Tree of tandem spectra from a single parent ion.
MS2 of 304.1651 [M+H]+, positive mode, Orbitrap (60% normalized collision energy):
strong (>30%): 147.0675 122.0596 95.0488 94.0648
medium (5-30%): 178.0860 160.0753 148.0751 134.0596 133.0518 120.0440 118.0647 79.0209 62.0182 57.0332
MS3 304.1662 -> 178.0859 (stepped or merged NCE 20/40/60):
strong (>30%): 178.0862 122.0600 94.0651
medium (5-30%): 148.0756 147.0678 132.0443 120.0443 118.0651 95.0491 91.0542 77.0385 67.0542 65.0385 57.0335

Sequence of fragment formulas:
C16H22N3O3+ -(C6H10N2O)-> C10H12NO2+
FORMULA	C16H21N3O3
SMILES	CC(C)Cc1noc(CN2CC(CO)Oc3ccccc32)n1
